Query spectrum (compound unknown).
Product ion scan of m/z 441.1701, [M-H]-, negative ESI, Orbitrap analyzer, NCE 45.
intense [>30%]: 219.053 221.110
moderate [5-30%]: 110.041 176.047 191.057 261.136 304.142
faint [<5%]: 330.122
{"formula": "C21H23FN6O4", "groups": "amide; benzene ring; piperidine; imidazole; pyrimidine; aryl fluoride", "smiles": "Cn1c(=O)[nH]c(=O)c2[nH]c(CCC(=O)N3CCC(C(=O)Nc4cccc(F)c4)CC3)nc21"}
